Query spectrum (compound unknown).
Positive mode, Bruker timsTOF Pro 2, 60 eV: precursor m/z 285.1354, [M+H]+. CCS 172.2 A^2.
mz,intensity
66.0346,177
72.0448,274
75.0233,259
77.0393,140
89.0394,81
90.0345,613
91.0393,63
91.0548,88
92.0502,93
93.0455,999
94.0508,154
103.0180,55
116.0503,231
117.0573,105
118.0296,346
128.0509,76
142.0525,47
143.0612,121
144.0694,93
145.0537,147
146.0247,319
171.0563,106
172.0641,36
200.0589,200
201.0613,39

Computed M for [M+H]+: 285.1354 - 1.0073 = 284.1281
Exam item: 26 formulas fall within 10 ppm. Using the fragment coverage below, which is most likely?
C15H16N4O2 +2.8 ppm, 95%
C10H17ClN8 +5.8 ppm, 84%
C8H13FN10O +8.2 ppm, 88%
The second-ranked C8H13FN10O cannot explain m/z 146.0247, whereas C15H16N4O2 assigns it as C8H4NO2+.
Assigned: C15H16N4O2; ppm error +2.8; rings + double bonds 10.
Interpretation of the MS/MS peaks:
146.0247 C8H4NO2+, loss of C7H13N3
118.0296 C7H4NO+, loss of C8H13N3O
93.0455 C5H5N2+, loss of C10H12N2O2
90.0345 C6H4N+, loss of C9H13N3O2
72.0448 C3H6NO+, loss of C12H11N3O
Which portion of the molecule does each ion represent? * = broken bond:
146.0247 *C(=O)Nc1cccc(C(*)=O)c1
93.0455 *c1ccnc(C)n1
90.0345 *Nc1cccc(*)c1
72.0448 *C(=O)N(C)C
Best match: N-[3-(dimethylcarbamoyl)phenyl]-2-methylpyrimidine-4-carboxamide (C15H16N4O2), SMILES Cc1nccc(C(=O)Nc2cccc(C(=O)N(C)C)c2)n1
